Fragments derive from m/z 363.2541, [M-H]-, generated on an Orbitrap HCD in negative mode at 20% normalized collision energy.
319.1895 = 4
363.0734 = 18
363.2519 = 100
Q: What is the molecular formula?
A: C22H36O4
Q: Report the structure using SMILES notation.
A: C1CC2C(C)(COC(C)=O)CCCC2(C)C(CCC(C)CC(=O)O)C1=C
Q: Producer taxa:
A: Pinus sylvestris, Grindelia glutinosa
